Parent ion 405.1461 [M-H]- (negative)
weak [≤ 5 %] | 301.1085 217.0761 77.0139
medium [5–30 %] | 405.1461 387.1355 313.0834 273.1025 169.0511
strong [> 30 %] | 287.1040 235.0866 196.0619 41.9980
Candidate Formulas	C24H18N6O (-2.1 ppm), C21H27FN2OS2 (-3.7 ppm), C15H27Cl2F3N4O (+4.9 ppm); 76 CHNOPSFCl formulas within 5 ppm
Formula	C24H18N6O
Fragments	387.1355 C24H15N6-; 313.0834 C17H9N6O-; 287.1040 C16H11N6-; 196.0619 C10H6N5-; 41.9980 CNO-
Diagnostic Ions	41.9980 = cyanate
Groups	amide; benzene ring; pyridine
Smiles	Cc1ccccc1C(=O)Nc1ccc(-c2ccc3nnc(-c4ccccn4)n3n2)cc1
Instrument	Orbitrap ID-X
Collision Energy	NCE 45
